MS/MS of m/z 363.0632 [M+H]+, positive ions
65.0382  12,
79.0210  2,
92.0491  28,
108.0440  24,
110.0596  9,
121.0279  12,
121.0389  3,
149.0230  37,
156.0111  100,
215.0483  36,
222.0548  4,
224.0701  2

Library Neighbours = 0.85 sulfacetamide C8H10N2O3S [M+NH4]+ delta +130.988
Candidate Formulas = C14H13F3N2O4S (+3.1 ppm), C17H10ClF3N4 (+3.6 ppm), C16H14N2O6S (-3.7 ppm), C12H15F4O6P (+4.7 ppm); 81 CHNOPSFCl formulas within 5 ppm
Formula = C16H14N2O6S
Fragments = 222.0548 C14H8NO2+, 215.0483 C8H11N2O3S+, 156.0111 C6H6NO2S+, 149.0230 C8H5O3+, 121.0279 C7H5O2+, 92.0491 C6H6N+
Rdbe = 11
Class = Benzene and substituted derivatives / Anilides
Groups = carboxylic acid, amide, sulfonamide, benzene ring
Smiles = CC(=O)NS(=O)(=O)c1ccc(NC(=O)c2ccccc2C(=O)O)cc1
Name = Phthalylsulfacetamide
Instrument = Orbitrap ID-X
Collision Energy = merged NCE 15/20/60
